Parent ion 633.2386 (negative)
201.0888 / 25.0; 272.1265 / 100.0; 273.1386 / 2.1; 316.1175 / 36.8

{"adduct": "[2M-H]-", "neutral_mass": "317.1239", "formula": "C15H18F3NO3", "fragments": "272.1265 C14H17F3NO-", "name": "2-[ethyl({1-[3-(trifluoromethyl)phenyl]ethyl})carbamoyl]-2-methylacetic acid", "smiles": "CCN(C(=O)C(C)C(=O)O)C(C)c1cccc(C(F)(F)F)c1", "instrument": "Bruker timsTOF Pro 2", "collision_energy": "20 eV", "ccs": "248.7"}
